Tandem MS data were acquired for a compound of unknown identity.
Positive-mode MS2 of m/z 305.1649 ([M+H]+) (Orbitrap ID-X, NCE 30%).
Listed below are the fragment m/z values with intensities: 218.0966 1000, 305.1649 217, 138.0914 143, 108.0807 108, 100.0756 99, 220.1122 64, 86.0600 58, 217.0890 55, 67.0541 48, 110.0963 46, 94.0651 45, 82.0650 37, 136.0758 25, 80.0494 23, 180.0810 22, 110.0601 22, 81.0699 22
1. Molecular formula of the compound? C20H20N2O
2. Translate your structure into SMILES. c12ccccc1n(CC#CCN1CCOCC1)c1ccccc21
3. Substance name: 4-(4-carbazol-9-ylbut-2-ynyl)morpholine
